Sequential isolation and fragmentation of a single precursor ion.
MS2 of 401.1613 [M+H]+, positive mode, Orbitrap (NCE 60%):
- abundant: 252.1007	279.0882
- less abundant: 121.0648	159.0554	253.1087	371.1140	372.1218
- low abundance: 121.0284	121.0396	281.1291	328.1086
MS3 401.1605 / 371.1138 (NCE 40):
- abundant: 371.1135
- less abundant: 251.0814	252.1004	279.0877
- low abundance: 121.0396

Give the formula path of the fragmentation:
C23H21N4O3+, minus C2H6 gives C21H15N4O3+
Formula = C23H20N4O3
Smiles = Cc1nc2ncccc2c(=O)n1-c1ccc(NC(=O)c2ccccc2OCC)cc1
